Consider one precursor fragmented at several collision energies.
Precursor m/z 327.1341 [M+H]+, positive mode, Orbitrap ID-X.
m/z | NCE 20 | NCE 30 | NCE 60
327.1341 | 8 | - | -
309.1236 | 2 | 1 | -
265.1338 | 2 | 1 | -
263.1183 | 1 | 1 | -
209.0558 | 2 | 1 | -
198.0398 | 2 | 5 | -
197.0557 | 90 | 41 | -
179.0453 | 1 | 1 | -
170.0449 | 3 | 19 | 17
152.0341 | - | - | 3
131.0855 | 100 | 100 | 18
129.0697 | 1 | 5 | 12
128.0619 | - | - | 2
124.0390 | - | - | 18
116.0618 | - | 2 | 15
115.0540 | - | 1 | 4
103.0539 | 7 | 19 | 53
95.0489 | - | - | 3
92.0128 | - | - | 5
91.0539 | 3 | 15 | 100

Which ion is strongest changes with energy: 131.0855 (C10H11+) at the low end, 91.0539 (C7H7+) at the high end.
{"fragments": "197.0557 C8H9N2O4+; 131.0855 C10H11+; 129.0697 C10H9+; 124.0390 C6H6NO2+; 116.0618 C9H8+; 103.0539 C8H7+; 91.0539 C7H7+", "formula": "C18H18N2O4", "smiles": "C1CC1(CNC(=O)c1cc(OC)cc(C(=O)O)n1)c1ccccc1"}
